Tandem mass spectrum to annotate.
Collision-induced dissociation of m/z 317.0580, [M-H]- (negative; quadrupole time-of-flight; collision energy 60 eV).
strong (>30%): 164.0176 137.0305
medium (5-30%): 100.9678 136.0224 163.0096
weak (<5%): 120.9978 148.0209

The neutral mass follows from [M-H]- as 317.0580 + 1.0073 = 318.0653 Da.
83 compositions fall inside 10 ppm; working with C13H13F3N2O2S (+0.9 ppm; RDBE 7).
Fragment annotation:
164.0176 C8H6NOS-, loss of C5H6F3NO
137.0305 C7H7NS-, loss of C6H5F3NO2
136.0224 C7H6NS-, loss of C6H6F3NO2
100.9678 CF3S-, loss of C12H12N2O2
So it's Cc1ccc(NC(=O)C2CCC(=O)N2)c(SC(F)(F)F)c1, which fits C13H13F3N2O2S.
Stereo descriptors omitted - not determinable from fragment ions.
